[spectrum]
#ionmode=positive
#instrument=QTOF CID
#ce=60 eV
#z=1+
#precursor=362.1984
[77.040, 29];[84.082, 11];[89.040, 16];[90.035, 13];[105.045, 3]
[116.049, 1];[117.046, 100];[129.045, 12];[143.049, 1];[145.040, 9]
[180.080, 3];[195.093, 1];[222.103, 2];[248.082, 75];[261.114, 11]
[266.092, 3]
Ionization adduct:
[M+H]+
Candidate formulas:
C19H28N3O2P (-2.2 ppm), C21H23N5O (+2.4 ppm), C12H29ClFN5O4 (+5.3 ppm); 41 CHNOPSFCl formulas within 10 ppm
Based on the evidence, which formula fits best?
C21H23N5O
Enter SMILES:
CN(C(=O)c1nc(-c2ccccc2)n(-c2ccccc2)n1)C1CCNCC1
